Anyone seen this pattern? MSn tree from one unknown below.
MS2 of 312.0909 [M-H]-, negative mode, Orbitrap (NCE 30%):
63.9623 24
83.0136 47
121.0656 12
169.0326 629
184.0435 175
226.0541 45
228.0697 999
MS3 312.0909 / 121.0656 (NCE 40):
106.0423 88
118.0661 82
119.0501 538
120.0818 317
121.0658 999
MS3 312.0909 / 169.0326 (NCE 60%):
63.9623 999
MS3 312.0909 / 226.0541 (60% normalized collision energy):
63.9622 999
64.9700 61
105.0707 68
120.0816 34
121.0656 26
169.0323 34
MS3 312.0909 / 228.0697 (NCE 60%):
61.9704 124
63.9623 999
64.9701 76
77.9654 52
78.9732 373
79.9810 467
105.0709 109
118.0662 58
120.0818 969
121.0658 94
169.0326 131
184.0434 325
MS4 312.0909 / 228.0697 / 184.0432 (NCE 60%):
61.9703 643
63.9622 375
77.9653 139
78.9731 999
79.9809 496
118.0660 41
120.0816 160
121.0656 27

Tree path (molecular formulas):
C14H18NO5S-, minus C6H9NO3 gives C8H9O2S-
C14H18NO5S-, minus C4H6O2 gives C10H12NO3S-
C14H18NO5S-, minus C4H4O2 gives C10H14NO3S-, minus C2H4O gives C8H10NO2S-
FORMULA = C14H19NO5S
SMILES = Cc1ccc(S(=O)(=O)N2CCOC(CC(=O)O)C2)cc1C
